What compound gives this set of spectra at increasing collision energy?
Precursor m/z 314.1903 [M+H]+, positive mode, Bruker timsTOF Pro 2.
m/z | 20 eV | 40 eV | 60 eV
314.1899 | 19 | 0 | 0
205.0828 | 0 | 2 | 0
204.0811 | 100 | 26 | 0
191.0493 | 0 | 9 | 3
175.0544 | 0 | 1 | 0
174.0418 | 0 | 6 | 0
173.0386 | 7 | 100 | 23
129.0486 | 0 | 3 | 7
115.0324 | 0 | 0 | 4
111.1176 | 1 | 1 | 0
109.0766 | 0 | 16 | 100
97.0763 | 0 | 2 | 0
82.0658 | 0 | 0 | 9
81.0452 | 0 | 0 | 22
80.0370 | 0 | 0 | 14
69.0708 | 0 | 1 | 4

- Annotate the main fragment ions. 109.0766 C6H9N2+, 81.0452 C4H5N2+, 80.0370 C4H4N2+
- Chemical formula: C15H27N3O2S
- What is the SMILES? CCn1cc(S(=O)(=O)N(C)C2CCC(C)(C)CC2)nc1C
